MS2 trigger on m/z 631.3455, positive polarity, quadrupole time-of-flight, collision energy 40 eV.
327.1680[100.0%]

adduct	[2M+Na]+
neutral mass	304.1787
formula	C17H24N2O3
fragments	327.1680 C17H24N2NaO3+
